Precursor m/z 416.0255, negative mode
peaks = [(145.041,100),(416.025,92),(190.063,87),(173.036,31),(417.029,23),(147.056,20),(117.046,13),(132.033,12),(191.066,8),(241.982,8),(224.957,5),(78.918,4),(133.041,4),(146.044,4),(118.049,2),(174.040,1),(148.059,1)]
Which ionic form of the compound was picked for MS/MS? [M-H]-
Formula: C18H16BrN3O4
Main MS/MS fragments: 241.982 C9H9BrNO2-, 224.957 C9H6BrO2-, 190.063 C9H8N3O2-, 173.036 C9H5N2O2-, 147.056 C8H7N2O-, 145.041 C8H5N2O-, 132.033 C7H4N2O-, 117.046 C7H5N2-
Structurally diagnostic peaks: 78.918 = bromide
Structure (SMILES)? c1cc(C(CC(=O)O)NC(=O)Cn2c(=O)[nH]c3ccccc32)ccc1Br
Instrument: Bruker timsTOF Pro 2
Which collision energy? stepped 20/40/60 eV
CCS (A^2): 186.4
